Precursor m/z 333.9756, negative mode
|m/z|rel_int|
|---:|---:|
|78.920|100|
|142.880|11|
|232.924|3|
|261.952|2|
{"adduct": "[M-H]-", "formula": "C11H14BrNO4S", "smiles": "Cc1ccc(Br)c(S(=O)(=O)N(C)C(C)C(=O)O)c1", "instrument": "Bruker timsTOF Pro 2", "collision_energy": "40 eV", "ccs": "161.9"}
